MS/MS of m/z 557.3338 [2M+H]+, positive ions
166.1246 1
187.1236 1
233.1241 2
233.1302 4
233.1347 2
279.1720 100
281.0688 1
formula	C15H22N2O3
precursor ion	C30H45N4O6+
smiles	CCOCc1ccccc1CNC(=O)C1CC(O)CN1
instrument	Bruker timsTOF Pro 2
collision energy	20 eV
ccs	227.2
